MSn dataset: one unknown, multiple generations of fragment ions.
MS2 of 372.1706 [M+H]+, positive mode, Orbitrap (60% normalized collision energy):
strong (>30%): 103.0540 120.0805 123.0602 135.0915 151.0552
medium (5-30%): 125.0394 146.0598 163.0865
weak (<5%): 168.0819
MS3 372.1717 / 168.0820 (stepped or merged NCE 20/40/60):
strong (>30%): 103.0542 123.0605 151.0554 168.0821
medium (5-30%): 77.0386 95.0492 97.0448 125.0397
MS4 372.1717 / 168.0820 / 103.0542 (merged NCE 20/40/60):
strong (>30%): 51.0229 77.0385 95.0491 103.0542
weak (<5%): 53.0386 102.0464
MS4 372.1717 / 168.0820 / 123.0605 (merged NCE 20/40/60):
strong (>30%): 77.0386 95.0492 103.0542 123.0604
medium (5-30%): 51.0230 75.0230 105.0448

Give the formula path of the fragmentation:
C20H23FN3O3+, minus C11H12N2O2 gives C9H11FNO+, minus CH4FNO gives C8H7+
C20H23FN3O3+, minus C11H12N2O2 gives C9H11FNO+, minus CH3NO gives C8H8F+
1. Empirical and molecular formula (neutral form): C20H22FN3O3
2. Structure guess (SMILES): CC(=O)Nc1c(C)cc(NC(=O)NC2COc3ccc(F)cc3C2)cc1C
